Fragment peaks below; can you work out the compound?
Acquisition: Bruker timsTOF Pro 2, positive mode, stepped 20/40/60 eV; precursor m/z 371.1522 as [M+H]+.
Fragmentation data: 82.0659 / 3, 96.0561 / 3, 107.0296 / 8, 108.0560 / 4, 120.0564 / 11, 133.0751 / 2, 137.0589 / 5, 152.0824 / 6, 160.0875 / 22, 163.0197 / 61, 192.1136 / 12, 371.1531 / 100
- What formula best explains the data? C19H19FN4O3
- Substance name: 6-fluoro-N-{[(2S,4S)-4-methoxy-1-(pyrimidin-4-yl)pyrrolidin-2-yl]methyl}-1-benzofuran-3-carboxamide
- Deduced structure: COC1CC(CNC(=O)c2coc3cc(F)ccc23)N(c2ccncn2)C1
